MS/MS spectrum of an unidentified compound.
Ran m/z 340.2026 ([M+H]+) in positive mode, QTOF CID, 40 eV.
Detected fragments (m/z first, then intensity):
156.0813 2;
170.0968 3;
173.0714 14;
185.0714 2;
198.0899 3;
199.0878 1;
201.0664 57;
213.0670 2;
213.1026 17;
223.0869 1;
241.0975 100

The [M+H]+ assignment implies a neutral mass of 340.2026 - 1.0073 = 339.1953 Da.
29 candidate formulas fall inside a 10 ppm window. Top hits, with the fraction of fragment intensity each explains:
C11H27FN7O2P +1.6 ppm, 97%
C20H25N3O2 +1.9 ppm, 97%
C10H23F2N9O2 +3.1 ppm, 90%
Parsimony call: C20H25N3O2 (+1.9 ppm, RDBE 10) beats C11H27FN7O2P, which covers the fragments equally but needs more heteroatom kinds.
Fragments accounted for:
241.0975 C14H13N2O2+, loss of C6H13N
213.1026 C13H13N2O+, loss of C7H13NO
201.0664 C11H9N2O2+, loss of C9H17N
173.0714 C10H9N2O+, loss of C10H17NO
Fragment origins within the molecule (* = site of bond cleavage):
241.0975 *C(=O)CCc1nc2ccccc2c(=O)n1C1CC1
213.1026 *CCc1nc2ccccc2c(=O)n1C1CC1
201.0664 *C(=O)CCc1nc2ccccc2c(=O)n1*
173.0714 *CCc1nc2ccccc2c(=O)n1*
The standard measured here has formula C20H25N3O2 and structure C(C)C1(CNC(=O)CCc2nc3ccccc3c(=O)n2C2CC2)CC1.
